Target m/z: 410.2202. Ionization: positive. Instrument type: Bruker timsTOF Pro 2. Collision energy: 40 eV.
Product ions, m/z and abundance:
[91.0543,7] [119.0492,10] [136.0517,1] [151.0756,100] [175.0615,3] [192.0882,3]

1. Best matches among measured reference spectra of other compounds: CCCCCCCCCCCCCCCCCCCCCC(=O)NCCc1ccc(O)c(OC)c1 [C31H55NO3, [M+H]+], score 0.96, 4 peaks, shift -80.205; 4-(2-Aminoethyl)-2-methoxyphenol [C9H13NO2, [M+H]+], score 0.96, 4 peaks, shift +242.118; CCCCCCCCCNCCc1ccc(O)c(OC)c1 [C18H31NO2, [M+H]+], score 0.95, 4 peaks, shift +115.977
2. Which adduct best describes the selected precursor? [M+H]+
3. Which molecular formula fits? C22H27N5O3
4. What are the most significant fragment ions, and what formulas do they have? 151.0756 C9H11O2+, 119.0492 C8H7O+, 91.0543 C7H7+
5. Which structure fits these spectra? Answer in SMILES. COc1cc(C(C)NC(=O)c2nc3nc(C)cc(C)n3n2)ccc1OC1CCCC1
